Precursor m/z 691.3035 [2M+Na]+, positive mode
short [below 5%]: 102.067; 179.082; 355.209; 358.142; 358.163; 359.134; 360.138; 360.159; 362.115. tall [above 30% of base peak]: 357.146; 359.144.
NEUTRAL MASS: 334.1560
FORMULA: C17H23ClN4O
RDBE: 8
GROUPS: tertiary amine; aniline nitrogen; urea; benzene ring; piperazine; pyrrolidine; aryl chloride
NAME: 7-{[2-chloro-6-(pyrrolidin-1-yl)phenyl]methyl}-octahydroimidazo[1,5-a]pyrazin-3-one
SMILES: O=C1NCC2CN(Cc3c(Cl)cccc3N3CCCC3)CCN12
INSTRUMENT: Bruker timsTOF Pro 2
COLLISION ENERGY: stepped 20/40/60 eV
